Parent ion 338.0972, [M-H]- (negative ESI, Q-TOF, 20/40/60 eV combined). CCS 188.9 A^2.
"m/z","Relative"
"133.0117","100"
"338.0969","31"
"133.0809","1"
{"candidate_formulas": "C18H17N3O2S (+1.0 ppm), C14H20ClF2NO4 (-1.2 ppm), C8H21ClF2N5O3P (+1.8 ppm), C7H17ClF3N7O3 (+3.3 ppm); 72 CHNOPSFCl formulas within 10 ppm", "formula": "C18H17N3O2S", "rdbe": "12", "smiles": "O=C(Nc1ccc(N2CCOCC2)nc1)c1cc2ccccc2s1"}
